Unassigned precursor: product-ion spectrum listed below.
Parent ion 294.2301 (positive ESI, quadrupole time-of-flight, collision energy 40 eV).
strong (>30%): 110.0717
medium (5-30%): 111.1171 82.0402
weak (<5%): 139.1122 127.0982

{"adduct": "[M+H]+", "formula": "C15H27N5O", "groups": "amide, primary amine", "name": "3-amino-2-cycloheptyl-N-[(2-ethyl-2H-1,2,3-triazol-4-yl)methyl]propanamide", "smiles": "CCn1ncc(CNC(=O)C(CN)C2CCCCCC2)n1"}
